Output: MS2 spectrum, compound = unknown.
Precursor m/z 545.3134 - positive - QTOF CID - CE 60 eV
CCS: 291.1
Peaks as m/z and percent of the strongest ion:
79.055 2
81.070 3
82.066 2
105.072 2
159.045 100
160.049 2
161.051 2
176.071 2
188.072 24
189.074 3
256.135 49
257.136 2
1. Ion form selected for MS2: [2M+H]+
2. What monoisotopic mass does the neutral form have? 272.1525
3. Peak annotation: 256.135 C16H18NO2+, 188.072 C11H10NO2+, 159.045 C10H7O2+
4. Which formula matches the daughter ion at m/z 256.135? C16H18NO2+
5. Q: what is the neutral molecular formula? C16H20N2O2
6. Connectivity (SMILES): Cc1ccc2oc(C(=O)N3CCC(C)(N)CC3)cc2c1
